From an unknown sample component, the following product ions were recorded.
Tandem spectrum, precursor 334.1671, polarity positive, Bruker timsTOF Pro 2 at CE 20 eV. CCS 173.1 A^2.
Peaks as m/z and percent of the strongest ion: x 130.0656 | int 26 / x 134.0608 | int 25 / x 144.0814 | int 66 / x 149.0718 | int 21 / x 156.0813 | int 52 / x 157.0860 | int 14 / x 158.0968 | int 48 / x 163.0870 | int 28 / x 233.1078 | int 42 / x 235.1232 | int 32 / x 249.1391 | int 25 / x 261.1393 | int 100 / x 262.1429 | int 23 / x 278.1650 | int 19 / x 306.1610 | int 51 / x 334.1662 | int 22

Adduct [M+H]+ -> M = 334.1671 - 1.0073 = 333.1598 Da
Against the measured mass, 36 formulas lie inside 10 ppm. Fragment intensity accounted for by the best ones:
C16H20FN5O2 -0.8 ppm, 87%
C17H24N3O2P -2.4 ppm, 79%
C19H19N5O +2.6 ppm, 94%
Scoring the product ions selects C19H19N5O (mass error +2.6 ppm, RDBE 13).
Fragment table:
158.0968 C11H12N+, loss of C8H8N4O
156.0813 C11H10N+, loss of C8H10N4O
144.0814 C10H10N+, loss of C9H10N4O
130.0656 C9H8N+, loss of C10H12N4O; indolylmethyl (quinolinium)
Verdict: O=C(Cn1nnc2ccccc21)NCCCc1c[nH]c2ccccc12 (formula C19H19N5O).
